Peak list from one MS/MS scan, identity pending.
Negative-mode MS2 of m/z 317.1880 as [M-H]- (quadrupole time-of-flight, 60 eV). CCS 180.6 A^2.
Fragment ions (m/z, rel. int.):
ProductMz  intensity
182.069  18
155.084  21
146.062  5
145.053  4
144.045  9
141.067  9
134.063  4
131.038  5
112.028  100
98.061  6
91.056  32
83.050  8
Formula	C18H26N2O3
Smiles	Cc1ccccc1C(=O)NC(C(=O)NCC(O)C1CC1)C(C)C
Name	N-(2-cyclopropyl-2-hydroxyethyl)-3-methyl-2-[(2-methylphenyl)formamido]butanamide
